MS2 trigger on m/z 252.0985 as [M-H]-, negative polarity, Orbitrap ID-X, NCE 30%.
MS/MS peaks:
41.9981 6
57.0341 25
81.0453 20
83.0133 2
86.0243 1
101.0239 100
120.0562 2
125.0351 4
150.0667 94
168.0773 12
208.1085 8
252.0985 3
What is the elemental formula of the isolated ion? C11H14N3O4-
Interpreted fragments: 168.0773 C7H10N3O2-; 150.0667 C7H8N3O-; 101.0239 C4H5O3-; 81.0453 C4H5N2-; 57.0341 C3H5O-
The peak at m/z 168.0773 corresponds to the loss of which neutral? C4H4O2
Which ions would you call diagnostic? 41.9981 = cyanate
Identify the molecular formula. C11H15N3O4
Total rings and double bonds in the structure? 6
Best-matching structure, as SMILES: Cc1cn[nH]c1C(=O)N1CCOCC1CC(=O)O
